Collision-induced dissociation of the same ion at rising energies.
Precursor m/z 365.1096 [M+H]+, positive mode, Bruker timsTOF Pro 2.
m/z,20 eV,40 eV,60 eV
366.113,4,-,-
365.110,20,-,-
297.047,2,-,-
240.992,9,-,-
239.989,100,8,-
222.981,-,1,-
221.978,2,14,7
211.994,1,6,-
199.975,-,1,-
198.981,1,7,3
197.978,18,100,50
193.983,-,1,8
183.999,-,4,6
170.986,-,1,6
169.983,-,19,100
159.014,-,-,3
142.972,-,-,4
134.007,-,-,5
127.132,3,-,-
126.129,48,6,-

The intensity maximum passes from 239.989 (C10H7ClNO2S+) at low energy to 169.983 (C7H5ClNS+) at high energy.
1. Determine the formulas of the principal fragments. 239.989 C10H7ClNO2S+; 221.978 C10H5ClNOS+; 197.978 C8H5ClNOS+; 169.983 C7H5ClNS+; 126.129 C8H16N+
2. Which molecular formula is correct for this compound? C18H21ClN2O2S
3. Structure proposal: O=C1Nc2cc(Cl)ccc2SC1CC(=O)N(C1CCCC1)C1CC1
